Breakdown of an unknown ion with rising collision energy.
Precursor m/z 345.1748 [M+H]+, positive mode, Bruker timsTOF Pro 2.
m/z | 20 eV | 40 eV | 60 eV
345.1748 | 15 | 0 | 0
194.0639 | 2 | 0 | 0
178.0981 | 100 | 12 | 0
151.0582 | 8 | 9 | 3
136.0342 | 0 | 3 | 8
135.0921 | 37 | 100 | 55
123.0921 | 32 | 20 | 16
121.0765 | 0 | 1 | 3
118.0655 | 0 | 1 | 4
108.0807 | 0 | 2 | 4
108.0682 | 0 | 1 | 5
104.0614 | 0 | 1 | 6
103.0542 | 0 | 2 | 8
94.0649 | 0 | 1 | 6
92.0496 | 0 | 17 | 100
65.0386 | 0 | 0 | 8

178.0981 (C9H12N3O+) is most intense at low collision energy but is overtaken by 92.0496 (C6H6N+) at high collision energy.
1. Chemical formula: C18H24N4OS
2. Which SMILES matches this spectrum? N(C(=O)NCc1cccnc1N(C)C)C(CSC)c1ccccc1
